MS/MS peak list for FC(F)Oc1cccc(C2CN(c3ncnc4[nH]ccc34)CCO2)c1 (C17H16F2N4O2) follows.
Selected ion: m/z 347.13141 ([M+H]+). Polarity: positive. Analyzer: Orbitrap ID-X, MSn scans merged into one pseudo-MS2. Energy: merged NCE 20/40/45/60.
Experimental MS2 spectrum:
161.08216=100% (C8H9N4+), 235.09793=72% (C14H11N4+), 347.13093=54% (C17H17F2N4O2+), 118.03994=35% (C6H4N3+), 93.04468=30%, 223.09794=26% (C13H11N4+), 134.07127=19%, 44.04951=11% (C2H6N+), 143.06036=10%, 147.06647=8% (C7H7N4+), 64.01814=8% (C4H2N+), 159.06652=7% (C8H7N4+)
